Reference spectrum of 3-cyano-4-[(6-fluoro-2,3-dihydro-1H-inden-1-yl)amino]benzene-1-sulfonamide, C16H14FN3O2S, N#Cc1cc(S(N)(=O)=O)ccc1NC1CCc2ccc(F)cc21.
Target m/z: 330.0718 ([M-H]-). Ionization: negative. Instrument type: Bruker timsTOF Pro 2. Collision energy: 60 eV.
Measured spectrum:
S, above 30% of base peak: 115.0297, 116.0375, 117.0457
M, 5-30%: 77.9658, 79.9817, 104.0381, 113.0142, 114.0222, 132.0324, 153.9969
W, below 5%: 101.0270, 133.0455, 196.0176, 234.0632, 235.0684, 249.0835
